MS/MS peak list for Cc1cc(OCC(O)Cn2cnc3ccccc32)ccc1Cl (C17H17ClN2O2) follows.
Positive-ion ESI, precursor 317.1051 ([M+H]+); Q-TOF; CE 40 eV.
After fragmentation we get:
big peaks (above 30% of base peak): 119.061 [C7H7N2+], 131.061 [C8H7N2+], 132.069 [C8H8N2+]
mid-size peaks (5-30%): 159.093, 175.087 [C10H11N2O+]
small peaks (below 5%): 91.055 [C7H7+], 117.070 [C9H9+], 125.016 [C7H6Cl+], 142.018 [C7H7ClO+], 146.073, 155.026 [C8H8ClO+], 317.105 [C17H18ClN2O2+]
Collision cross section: 176.4
